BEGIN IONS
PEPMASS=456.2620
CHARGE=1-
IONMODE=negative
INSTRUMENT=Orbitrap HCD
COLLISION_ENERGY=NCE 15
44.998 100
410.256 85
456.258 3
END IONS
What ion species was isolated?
[M+HCOO]-
Formula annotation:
C23H33N5O2
Assign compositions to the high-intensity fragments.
410.256 C23H32N5O2-
Which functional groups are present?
amide; benzene ring; piperidine; pyrimidine
Structure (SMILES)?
C(=O)(CCC1CCN(c2cc(NCCC)ncn2)CC1)Nc1ccc(OCC)cc1
